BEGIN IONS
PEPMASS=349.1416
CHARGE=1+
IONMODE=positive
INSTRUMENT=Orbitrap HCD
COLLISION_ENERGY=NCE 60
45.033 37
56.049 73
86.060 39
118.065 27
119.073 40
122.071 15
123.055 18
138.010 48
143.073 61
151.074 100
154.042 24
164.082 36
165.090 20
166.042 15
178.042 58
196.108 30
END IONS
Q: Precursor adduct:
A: [M+H]+
Q: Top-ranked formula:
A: C17H21ClN4O2
Q: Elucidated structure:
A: COCc1nc(OC)cc(N2CCN(c3cccc(Cl)c3)CC2)n1
